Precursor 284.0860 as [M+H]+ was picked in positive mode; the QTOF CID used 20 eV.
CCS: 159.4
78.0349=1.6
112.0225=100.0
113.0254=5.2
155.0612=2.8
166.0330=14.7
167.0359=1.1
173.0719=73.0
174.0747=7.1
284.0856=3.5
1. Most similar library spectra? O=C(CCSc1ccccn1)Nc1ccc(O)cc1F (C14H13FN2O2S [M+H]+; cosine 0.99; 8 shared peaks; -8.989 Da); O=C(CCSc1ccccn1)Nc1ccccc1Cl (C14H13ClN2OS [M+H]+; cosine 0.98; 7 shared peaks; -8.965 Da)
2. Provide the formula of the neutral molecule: C15H13N3OS
3. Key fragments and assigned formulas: 173.0719 C10H9N2O+, 166.0330 C8H8NOS+, 112.0225 C5H6NS+
4. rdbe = 11
5. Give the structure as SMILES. N#Cc1ccccc1NC(=O)CCSc1ccccn1
